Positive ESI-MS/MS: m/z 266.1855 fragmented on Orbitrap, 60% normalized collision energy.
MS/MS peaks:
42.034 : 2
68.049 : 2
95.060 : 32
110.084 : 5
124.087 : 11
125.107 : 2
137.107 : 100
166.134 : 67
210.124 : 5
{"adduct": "[M+H]+", "formula": "C14H23N3O2", "smiles": "CC(C)c1n[nH]c2c1CN(C(=O)OC(C)(C)C)CC2"}
